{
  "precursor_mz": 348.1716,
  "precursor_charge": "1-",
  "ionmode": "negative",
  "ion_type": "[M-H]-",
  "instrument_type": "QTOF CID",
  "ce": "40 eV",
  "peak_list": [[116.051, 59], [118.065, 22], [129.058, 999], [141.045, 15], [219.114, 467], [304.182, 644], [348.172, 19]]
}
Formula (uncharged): C21H23N3O2
Deduced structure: O=C(O)c1ccccc1CN1CCN(Cc2cc3ccccc3[nH]2)CC1
